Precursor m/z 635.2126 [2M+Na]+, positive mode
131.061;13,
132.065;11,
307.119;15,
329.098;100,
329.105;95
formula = C17H14N4O2
precursor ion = C34H28N8NaO4+
fragments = 131.061 C8H7N2+
smiles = COc1cccc(-c2noc(CNc3ccc(C#N)cc3)n2)c1
instrument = Bruker timsTOF Pro 2
collision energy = stepped 20/40 eV
ccs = 253.2
